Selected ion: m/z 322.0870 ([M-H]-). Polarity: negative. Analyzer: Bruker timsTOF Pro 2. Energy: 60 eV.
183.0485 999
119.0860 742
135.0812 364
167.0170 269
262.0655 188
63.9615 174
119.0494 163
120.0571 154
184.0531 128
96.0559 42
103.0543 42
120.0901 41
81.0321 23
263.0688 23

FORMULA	C14H17N3O4S
SMILES	CC(C)c1cccc(S(=O)(=O)Nc2cnn(C)c2C(=O)O)c1
